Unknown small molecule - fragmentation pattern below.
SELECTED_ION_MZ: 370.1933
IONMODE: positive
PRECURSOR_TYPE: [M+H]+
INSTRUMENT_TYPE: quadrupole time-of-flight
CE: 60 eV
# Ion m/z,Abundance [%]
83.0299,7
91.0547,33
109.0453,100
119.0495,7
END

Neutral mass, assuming [M+H]+: 370.1933 - 1.0073 = 369.1860 Da.
Candidate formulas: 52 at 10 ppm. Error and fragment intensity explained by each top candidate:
C14H24FN9S +0.2 ppm, 100%
C16H27F4N3S -0.4 ppm, 100%
C21H24FN3O2 +2.1 ppm, 100%
C16H22F3N7 -7.7 ppm, 100%
In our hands C21H24FN3O2 and C16H22F3N7 covered the product ions equally; we went with C21H24FN3O2 (+2.1 ppm, RDBE 11).
Main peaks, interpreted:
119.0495 C8H7O+, loss of C13H18FN3O
109.0453 C7H6F+, loss of C14H19N3O2; fluorobenzyl
91.0547 C7H7+, loss of C14H18FN3O2; benzyl/tropylium
Best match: O=C(NC1CCN(Cc2ccc(F)cc2)CC1)NC1COc2ccccc21 [C21H24FN3O2]
